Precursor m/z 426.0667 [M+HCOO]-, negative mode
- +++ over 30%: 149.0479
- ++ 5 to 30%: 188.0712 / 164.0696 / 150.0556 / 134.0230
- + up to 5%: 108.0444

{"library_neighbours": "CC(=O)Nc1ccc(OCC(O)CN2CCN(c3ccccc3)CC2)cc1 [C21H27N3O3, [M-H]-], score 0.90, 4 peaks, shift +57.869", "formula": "C16H20BrN3O3", "groups": "amide, alcohol, benzene ring, pyrazole, aryl bromide", "smiles": "CC(=O)Nc1ccc(OCC(O)Cn2nc(C)c(Br)c2C)cc1", "instrument": "Bruker timsTOF Pro 2", "collision_energy": "40 eV", "ccs": "197.4"}
